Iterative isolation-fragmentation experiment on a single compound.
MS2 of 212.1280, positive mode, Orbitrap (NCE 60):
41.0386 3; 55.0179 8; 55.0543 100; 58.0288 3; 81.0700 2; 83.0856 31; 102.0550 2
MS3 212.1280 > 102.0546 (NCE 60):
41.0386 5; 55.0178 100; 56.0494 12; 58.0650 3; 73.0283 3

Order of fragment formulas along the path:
C11H18NO3+ -(C7H10O)-> C4H8NO2+
{"adduct": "[M+H]+", "formula": "C11H17NO3", "smiles": "O=C(O)C1CN(C(=O)C2CCCCC2)C1"}
